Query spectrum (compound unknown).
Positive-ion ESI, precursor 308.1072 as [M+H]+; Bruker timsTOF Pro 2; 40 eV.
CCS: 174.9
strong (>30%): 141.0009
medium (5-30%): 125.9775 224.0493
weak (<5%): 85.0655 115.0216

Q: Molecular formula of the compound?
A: C14H17N3O3S
Q: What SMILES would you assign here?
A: COc1ccsc1C(=O)Nc1cnn(CC2CCCO2)c1
